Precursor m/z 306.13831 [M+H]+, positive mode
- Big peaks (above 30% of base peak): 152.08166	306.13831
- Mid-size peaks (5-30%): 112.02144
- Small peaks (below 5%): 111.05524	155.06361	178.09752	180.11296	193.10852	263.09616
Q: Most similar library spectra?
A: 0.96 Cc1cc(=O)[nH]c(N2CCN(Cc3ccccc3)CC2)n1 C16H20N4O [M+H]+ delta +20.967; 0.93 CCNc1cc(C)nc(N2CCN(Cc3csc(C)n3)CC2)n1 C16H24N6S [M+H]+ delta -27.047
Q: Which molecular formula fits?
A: C14H19N5OS
Q: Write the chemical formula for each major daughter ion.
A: 178.09752 C9H12N3O+, 152.08166 C7H10N3O+, 112.02144 C5H6NS+
Q: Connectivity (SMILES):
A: COc1cc(N2CCN(Cc3csc(C)n3)CC2)ncn1
Q: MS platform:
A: Orbitrap ID-X
Q: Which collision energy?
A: NCE 20%
